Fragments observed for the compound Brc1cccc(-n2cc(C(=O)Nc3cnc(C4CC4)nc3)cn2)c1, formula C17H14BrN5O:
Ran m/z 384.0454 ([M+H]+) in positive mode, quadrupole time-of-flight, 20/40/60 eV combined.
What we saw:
- tall, >30%: 248.9665, 384.0465
- medium, 5-30%: 136.0879, 142.0533, 170.0483
